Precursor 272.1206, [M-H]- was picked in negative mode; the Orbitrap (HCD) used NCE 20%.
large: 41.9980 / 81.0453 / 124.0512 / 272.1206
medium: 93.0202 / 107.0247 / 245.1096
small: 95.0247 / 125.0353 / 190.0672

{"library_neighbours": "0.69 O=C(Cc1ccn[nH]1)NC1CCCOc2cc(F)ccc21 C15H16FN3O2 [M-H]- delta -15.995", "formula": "C15H16FN3O", "precursor_ion": "C15H15FN3O-", "fragments": "245.1096 C14H14FN2O-, 124.0512 C5H6N3O-, 107.0247 C5H3N2O-, 81.0453 C4H5N2-, 41.9980 CNO-", "smiles": "CC1(c2ccc(F)cc2)CC1NC(=O)Cc1ccn[nH]1"}
